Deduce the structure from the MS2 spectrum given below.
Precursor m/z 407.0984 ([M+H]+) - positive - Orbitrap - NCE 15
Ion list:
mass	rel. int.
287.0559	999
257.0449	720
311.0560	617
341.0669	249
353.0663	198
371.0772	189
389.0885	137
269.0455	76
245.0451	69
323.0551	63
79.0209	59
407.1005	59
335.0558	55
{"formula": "C19H18O10", "smiles": "O=c1c2cc(O)ccc2oc2c(C3OC(CO)C(O)C(O)C3O)c(O)cc(O)c12", "name": "Lancerin"}
